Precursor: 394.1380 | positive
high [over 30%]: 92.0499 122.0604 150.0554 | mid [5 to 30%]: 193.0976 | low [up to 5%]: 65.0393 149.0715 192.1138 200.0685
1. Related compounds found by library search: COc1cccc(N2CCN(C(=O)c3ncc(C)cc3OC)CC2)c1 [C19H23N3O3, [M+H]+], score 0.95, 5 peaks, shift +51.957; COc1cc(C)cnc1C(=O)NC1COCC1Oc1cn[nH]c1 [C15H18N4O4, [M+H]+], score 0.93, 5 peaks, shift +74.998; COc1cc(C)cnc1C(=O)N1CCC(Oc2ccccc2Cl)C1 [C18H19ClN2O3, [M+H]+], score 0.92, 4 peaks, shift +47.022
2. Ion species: [M+H]+
3. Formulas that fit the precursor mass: C19H18F3N3O3 (+1.8 ppm), C19H24NO6P (-8.6 ppm), C12H26Cl2FN5O4 (-9.8 ppm); 140 CHNOPSFCl formulas within 10 ppm
4. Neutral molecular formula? C19H18F3N3O3
5. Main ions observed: 193.0976 C10H13N2O2+, 150.0554 C8H8NO2+, 122.0604 C7H8NO+, 92.0499 C6H6N+
6. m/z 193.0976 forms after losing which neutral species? C9H6F3NO
7. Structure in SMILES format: COc1cc(C)cnc1C(=O)N1CCNC(=O)C1c1ccc(C(F)(F)F)cc1
8. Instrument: Bruker timsTOF Pro 2
9. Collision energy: 40 eV
10. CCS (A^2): 189.1
